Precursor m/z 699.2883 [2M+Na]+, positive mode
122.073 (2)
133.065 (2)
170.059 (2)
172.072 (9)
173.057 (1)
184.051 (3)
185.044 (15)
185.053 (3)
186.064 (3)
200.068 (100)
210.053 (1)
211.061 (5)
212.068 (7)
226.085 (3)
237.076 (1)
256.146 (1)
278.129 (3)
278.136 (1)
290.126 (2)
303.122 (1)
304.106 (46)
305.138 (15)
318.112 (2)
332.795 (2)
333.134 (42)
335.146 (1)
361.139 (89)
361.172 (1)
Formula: C17H18N6O2
Precursor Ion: C34H36N12NaO4+
Fragments: 361.139 C17H18N6NaO2+, 211.061 C11H7N4O+
Smiles: Cc1c(C(=O)NCc2cccc3c2OCC3)nnn1-c1ccn(C)n1
Instrument: Bruker timsTOF Pro 2
Collision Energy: 60 eV
Ccs: 268.6
